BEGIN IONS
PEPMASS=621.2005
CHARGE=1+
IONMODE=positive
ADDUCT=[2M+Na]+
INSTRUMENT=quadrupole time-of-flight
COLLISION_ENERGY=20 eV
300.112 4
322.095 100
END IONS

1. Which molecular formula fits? C19H13N3O
